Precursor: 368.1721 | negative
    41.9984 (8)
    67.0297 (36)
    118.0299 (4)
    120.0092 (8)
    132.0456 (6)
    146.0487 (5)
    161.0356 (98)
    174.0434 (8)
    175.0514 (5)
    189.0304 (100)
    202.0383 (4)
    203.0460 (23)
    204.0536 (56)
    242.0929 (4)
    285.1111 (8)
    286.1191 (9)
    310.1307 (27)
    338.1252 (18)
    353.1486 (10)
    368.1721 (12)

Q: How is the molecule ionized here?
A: [M-H]-
Q: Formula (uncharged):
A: C19H23N5O3
Q: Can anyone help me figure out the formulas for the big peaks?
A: 189.0304 C9H5N2O3-, 161.0356 C8H5N2O2-, 67.0297 C3H3N2-
Q: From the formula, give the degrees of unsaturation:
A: 11
Q: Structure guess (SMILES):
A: COc1cc2nc(CN3CCCC(n4ccnc4)C3)[nH]c(=O)c2cc1OC
Q: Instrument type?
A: Orbitrap ID-X, MSn scans merged into one pseudo-MS2
Q: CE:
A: NCE 20/40/45/60 merged
